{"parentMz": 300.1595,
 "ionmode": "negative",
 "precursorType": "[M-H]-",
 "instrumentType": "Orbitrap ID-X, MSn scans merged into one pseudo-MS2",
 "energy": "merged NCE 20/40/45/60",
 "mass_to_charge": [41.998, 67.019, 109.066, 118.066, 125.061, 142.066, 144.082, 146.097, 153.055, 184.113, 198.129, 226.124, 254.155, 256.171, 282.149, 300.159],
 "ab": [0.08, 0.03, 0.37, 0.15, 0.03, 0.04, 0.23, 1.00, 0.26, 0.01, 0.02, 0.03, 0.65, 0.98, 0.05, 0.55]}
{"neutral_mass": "301.1678", "formula": "C18H23NO3", "fragments": "256.171 C17H22NO-; 254.155 C17H20NO-; 153.055 C8H9O3-; 146.097 C10H12N-; 144.082 C10H10N-; 118.066 C8H8N-; 109.066 C7H9O-; 41.998 CNO-", "neutral_losses": "CO2 (carbon dioxide) to 256.171, CH2O2 (formic acid (or H2O + CO)) to 254.155", "diagnostic_ions": "41.998 = cyanate", "groups": "carboxylic acid; amide; benzene ring", "smiles": "O=C(O)C1CCCCC1C(=O)Nc1ccc2c(c1)CCCC2"}
